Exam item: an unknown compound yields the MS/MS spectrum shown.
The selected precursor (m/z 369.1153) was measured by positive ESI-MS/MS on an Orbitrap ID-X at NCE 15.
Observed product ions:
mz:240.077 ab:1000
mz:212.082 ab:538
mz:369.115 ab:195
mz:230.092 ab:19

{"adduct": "[M+H]+", "precursor_ion": "C19H15F2N4O2+", "fragments": "240.077 C13H10N3O2+; 212.082 C12H10N3O+", "formula": "C19H14F2N4O2", "rdbe": "14", "groups": "amide; benzene ring; indole; aryl fluoride", "smiles": "Cc1nnc(-c2cc3ccccc3n2CC(=O)Nc2ccc(F)cc2F)o1"}
